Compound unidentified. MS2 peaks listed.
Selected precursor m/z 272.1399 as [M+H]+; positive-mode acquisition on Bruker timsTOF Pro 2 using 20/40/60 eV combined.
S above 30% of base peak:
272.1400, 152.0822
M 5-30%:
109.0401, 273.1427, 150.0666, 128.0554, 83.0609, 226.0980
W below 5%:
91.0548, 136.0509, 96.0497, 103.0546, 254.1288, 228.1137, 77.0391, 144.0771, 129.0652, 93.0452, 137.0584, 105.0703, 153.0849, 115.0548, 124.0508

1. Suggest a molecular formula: C15H17N3O2
2. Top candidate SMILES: COc1ccnc(N2CCOC(c3ccccc3)C2)n1
3. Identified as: 4-(4-methoxypyrimidin-2-yl)-2-phenylmorpholine
